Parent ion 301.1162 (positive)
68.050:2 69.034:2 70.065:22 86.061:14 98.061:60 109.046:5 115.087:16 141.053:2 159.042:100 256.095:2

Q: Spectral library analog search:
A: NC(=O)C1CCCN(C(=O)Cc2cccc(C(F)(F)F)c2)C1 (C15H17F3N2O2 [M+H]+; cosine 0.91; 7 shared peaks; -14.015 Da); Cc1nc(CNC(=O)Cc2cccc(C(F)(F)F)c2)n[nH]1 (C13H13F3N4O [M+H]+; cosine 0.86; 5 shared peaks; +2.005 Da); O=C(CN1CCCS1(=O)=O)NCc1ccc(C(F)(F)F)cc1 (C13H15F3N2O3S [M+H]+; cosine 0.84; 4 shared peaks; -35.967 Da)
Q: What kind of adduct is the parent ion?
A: [M+H]+
Q: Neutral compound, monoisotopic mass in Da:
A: 300.1086
Q: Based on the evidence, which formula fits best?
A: C14H15F3N2O2
Q: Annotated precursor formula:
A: C14H16F3N2O2+
Q: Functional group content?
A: amide, benzene ring, pyrrolidine, trifluoromethyl
Q: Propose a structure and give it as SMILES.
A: NC(=O)C1CCN(C(=O)Cc2cccc(C(F)(F)F)c2)C1
Q: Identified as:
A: 1-{2-[3-(trifluoromethyl)phenyl]acetyl}pyrrolidine-3-carboxamide
Q: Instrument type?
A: Bruker timsTOF Pro 2
Q: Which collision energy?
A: 40 eV
Q: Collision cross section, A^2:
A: 166.1
